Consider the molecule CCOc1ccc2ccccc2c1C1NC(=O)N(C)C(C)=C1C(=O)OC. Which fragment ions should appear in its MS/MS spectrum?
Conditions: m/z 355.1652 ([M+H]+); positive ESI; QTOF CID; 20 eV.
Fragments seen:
DOMINANT: 183.0769 [C8H11N2O3+] 281.1174 [C18H17O3+] 312.1602 [C19H22NO3+] | INTERMEDIATE: 156.1023 226.0867 [C14H12NO2+] 252.1023 [C16H14NO2+] 253.0865 [C16H13O3+] 280.1338 [C18H18NO2+] 353.1519 | MINOR: 151.0503 [C7H7N2O2+] 156.0661 [C7H10NO3+] 215.1070
